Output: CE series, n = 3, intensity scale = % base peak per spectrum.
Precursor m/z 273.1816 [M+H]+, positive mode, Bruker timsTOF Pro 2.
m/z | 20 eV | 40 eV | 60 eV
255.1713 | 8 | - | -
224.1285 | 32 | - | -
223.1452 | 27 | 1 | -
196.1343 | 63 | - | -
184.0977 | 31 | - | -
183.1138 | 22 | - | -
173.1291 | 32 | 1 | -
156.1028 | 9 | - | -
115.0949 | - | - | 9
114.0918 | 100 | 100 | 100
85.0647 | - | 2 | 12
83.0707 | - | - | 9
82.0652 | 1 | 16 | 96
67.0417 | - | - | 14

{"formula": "C13H24N2O4", "smiles": "CNC(=O)C1(COC)CCCN1C(=O)CC(C)(C)O"}
